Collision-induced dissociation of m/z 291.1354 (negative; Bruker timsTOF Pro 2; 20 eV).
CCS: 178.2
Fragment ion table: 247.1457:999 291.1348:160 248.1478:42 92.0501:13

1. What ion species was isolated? [M-H]-
2. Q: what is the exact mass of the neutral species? 292.1423
3. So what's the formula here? C15H20N2O4
4. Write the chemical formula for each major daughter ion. 247.1457 C14H19N2O2-
5. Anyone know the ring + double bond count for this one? 7
6. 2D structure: CCC1(NC(=O)c2ccc(C(=O)O)c(C)n2)CCOCC1
